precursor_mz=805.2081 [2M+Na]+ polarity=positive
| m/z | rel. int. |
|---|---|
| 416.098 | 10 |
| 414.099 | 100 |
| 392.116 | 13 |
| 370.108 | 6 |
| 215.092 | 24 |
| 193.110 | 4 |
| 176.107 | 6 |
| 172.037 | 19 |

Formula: C19H21NO6S
Fragments: 414.099 C19H21NNaO6S+; 370.108 C18H21NNaO4S+; 176.107 C11H14NO+; 172.037 C8H7NNaO2+
Smiles: CCCCN(c1ccccc1C(=O)O)S(=O)(=O)c1ccc2c(c1)OCCO2
Name: 2-(N-butyl-2,3-dihydro-1,4-benzodioxine-6-sulfonamido)benzoic acid
Instrument: Bruker timsTOF Pro 2
Collision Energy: 20/40/60 eV combined
Ccs: 286.5
